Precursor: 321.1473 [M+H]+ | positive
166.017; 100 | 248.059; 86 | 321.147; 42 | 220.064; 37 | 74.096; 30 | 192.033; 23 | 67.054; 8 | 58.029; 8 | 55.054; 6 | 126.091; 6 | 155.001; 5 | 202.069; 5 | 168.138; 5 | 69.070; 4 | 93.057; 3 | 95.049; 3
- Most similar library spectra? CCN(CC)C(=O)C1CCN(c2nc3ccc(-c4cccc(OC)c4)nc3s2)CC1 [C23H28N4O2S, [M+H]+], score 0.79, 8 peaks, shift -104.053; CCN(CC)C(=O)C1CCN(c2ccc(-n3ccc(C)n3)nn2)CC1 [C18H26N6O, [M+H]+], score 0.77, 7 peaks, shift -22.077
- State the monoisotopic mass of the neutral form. 320.1404
- Anyone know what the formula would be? C16H21ClN4O
- Major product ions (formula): 248.059 C12H11ClN3O+, 220.064 C11H11ClN3+, 192.033 C9H7ClN3+, 166.017 C7H5ClN3+, 74.096 C4H12N+
- Which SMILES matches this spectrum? C1(C(=O)N(C)C(C)C)CCN(c2ncc(C#N)cc2Cl)CC1
- Instrument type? Orbitrap ID-X
- Collision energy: stepped or merged NCE 20/30/60
